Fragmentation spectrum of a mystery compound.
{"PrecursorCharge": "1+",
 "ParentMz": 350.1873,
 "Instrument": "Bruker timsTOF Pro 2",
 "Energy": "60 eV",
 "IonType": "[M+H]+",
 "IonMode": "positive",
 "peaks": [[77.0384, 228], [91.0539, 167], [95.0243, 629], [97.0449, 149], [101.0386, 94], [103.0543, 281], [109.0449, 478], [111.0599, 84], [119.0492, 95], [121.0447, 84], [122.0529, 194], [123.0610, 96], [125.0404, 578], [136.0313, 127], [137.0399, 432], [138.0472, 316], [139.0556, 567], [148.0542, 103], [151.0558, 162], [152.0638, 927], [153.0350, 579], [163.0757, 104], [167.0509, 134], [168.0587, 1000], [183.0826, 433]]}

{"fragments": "153.0350 C8H6FO2+; 139.0556 C8H8FO+; 125.0404 C7H6FO+; 109.0449 C7H6F+; 95.0243 C4H3N2O+", "diagnostic_ions": "109.0449 = fluorobenzyl; 91.0539 = benzyl/tropylium; 77.0384 = phenyl", "formula": "C18H24FN3O3", "smiles": "COc1cc(F)c(C(C)NC(=O)c2cnn(C(C)(C)C)c2)cc1OC"}
